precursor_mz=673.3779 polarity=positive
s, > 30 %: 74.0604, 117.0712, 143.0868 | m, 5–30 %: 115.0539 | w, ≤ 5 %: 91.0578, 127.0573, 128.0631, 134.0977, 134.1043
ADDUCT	[2M+H]+
NEUTRAL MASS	336.1838
FORMULA	C21H24N2O2
PRECURSOR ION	C42H49N4O4+
FRAGMENTS	143.0868 C11H11+; 134.0977 C9H12N+; 117.0712 C9H9+; 115.0539 C9H7+; 74.0604 C3H8NO+
SMILES	O=C(NCC1Cc2ccccc21)NC1CCOC(c2ccccc2)C1
INSTRUMENT	Bruker timsTOF Pro 2
COLLISION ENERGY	60 eV
CCS	264.9
